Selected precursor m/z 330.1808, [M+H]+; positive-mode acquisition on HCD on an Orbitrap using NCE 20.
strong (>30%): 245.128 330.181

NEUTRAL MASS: 329.1739
FORMULA: C18H23N3O3
FRAGMENTS: 245.128 C14H17N2O2+
SMILES: COc1cc(OC)c2nc(C)c3c(c2c1)CN(C(=O)NC(C)C)C3
